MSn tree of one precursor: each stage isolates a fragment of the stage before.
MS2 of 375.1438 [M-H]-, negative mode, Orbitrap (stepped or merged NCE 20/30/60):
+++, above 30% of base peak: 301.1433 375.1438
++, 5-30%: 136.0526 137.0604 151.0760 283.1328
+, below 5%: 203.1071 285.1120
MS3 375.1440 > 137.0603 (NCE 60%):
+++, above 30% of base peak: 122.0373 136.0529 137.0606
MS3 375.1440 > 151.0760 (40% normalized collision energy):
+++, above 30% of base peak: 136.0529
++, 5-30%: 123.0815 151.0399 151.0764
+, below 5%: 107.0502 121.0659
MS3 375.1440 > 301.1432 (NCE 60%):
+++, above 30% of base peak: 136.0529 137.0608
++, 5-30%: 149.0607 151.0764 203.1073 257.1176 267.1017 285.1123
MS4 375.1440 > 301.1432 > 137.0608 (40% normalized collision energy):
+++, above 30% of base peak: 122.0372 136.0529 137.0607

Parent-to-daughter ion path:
C20H23O7- -(C12H14O5)-> C8H9O2-
C20H23O7- -(C11H12O5)-> C9H11O2-
C20H23O7- -(C2H2O3)-> C18H21O4- -(C10H12O2)-> C8H9O2-
formula: C20H24O7
class: Lipids and lipid-like molecules > Prenol lipids > Terpene lactones
smiles: C=C1C(O)C2(O)OCC34C(CC5C(C)=CC(=O)C(O)C5(C)C23)OC(=O)CC14
name: Ailanthone
main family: Simaroubaceae
